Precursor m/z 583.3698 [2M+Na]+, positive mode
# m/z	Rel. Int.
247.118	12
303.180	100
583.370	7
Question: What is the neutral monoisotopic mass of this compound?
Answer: 280.1899
Question: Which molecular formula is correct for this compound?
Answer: C14H24N4O2
Question: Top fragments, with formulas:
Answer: 303.180 C14H24N4NaO2+, 247.118 C10H16N4NaO2+
Question: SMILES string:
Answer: CC1COC(C)(C)CN1C(=O)c1ncn(C(C)(C)C)n1
Question: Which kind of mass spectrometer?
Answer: Bruker timsTOF Pro 2
Question: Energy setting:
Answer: stepped 20/40/60 eV
Question: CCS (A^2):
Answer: 257.4
